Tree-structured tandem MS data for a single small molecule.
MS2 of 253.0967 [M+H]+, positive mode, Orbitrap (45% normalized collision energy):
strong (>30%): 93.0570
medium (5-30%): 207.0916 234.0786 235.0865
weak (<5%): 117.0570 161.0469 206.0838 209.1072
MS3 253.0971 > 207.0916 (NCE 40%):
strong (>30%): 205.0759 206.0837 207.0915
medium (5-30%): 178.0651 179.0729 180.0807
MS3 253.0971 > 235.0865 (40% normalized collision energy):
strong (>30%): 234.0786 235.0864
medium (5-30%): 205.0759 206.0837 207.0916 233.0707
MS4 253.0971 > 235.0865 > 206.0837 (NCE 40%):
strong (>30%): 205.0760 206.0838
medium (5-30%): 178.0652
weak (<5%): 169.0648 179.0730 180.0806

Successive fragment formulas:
C15H13N2O2+ -(CH2O2)-> C14H11N2+
C15H13N2O2+ -(H2O)-> C15H11N2O+ -(CHO)-> C14H10N2+
FORMULA	C15H12N2O2
SMILES	O=C(O)c1cc2ccccc2n1Cc1ccncc1
